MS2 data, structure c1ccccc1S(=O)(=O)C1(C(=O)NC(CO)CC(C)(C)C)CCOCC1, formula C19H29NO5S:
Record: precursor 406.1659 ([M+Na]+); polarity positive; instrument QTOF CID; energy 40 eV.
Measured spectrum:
>30%: 79.016, 122.058, 182.112, 208.090, 220.130, 264.158, 406.171. 5-30%: 208.095, 234.146, 264.166, 280.159.
